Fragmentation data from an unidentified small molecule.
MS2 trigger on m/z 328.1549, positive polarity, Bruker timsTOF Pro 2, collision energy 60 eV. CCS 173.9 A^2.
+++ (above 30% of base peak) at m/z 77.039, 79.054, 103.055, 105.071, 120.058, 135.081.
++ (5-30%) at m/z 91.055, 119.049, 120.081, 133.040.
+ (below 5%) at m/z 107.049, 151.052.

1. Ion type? [M+H]+
2. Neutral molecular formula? C19H21NO4
3. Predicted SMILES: COc1ccc(C(C)C(=O)NCC(C(=O)O)c2ccccc2)cc1
